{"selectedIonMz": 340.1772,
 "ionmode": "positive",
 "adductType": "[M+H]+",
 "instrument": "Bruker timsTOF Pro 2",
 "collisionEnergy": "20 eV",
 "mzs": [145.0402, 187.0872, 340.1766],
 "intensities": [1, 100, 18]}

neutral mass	339.1695
candidate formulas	C15H30FNO2S2 (-0.8 ppm), C18H21N5O2 (+1.2 ppm), C14H26FNO7 (+1.7 ppm), C15H25ClF3N3 (+3.0 ppm), C10H22FN7O5 (+9.7 ppm); 33 CHNOPSFCl formulas within 10 ppm
formula	C18H21N5O2
rdbe	11
smiles	N1(C(=O)c2ccc3c(c2)ncn3C(C)C)CCCC1c1noc(C)n1
